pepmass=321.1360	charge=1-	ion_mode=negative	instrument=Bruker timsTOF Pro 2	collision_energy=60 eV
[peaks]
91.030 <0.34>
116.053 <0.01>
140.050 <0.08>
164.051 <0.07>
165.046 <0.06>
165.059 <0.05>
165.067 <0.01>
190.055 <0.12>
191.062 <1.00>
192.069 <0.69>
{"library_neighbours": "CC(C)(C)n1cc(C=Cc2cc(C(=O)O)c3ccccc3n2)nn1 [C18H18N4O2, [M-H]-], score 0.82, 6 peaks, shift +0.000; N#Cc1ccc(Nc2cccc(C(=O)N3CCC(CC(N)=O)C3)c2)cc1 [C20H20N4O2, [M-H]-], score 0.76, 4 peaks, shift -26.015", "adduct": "[M-H]-", "formula": "C18H18N4O2", "fragments": "165.059 C12H7N-, 164.051 C12H6N-, 140.050 C10H6N-, 91.030 C5H3N2-", "groups": "carboxylic acid, benzene ring, pyridine", "smiles": "CC(C)(C)n1cc(C=Cc2ccc3cc(C(=O)O)ccc3n2)nn1"}
